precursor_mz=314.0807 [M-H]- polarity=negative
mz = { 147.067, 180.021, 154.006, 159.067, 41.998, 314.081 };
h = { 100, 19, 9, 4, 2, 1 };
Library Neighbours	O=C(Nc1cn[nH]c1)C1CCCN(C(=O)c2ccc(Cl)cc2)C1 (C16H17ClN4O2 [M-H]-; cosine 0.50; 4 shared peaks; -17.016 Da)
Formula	C15H14ClN5O
Rdbe	11
Smiles	O=C(NCCCc1cnc2ncnn2c1)c1cccc(Cl)c1
Instrument	Orbitrap ID-X
Collision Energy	NCE 30%
